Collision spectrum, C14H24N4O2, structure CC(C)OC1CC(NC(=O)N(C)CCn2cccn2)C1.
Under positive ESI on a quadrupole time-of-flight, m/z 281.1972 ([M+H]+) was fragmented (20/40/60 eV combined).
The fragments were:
281.1972, 2% C14H25N4O2+
213.1603, 62% C11H21N2O2+
153.1030, 19% C8H13N2O+
152.0831, 3% C7H10N3O+
126.1033, 100% C6H12N3+
101.0714, 11% C4H9N2O+
96.0450, 3% C5H6NO+
95.0611, 5% C5H7N2+
CCS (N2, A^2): 170.7
